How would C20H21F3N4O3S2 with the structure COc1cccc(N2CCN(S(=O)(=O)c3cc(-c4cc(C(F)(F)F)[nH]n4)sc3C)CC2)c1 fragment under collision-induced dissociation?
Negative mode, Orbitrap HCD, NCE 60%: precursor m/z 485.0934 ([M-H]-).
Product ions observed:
64.9698:6[HO2S-] 159.0173:3 161.0175:6 177.1030:18[C10H13N2O-] 197.0330:6 218.9842:3 229.0052:5[C9H4F3N2S-] 230.0128:100 231.0206:6[C9H6F3N2S-] 244.0284:9 245.0000:12 245.0357:3
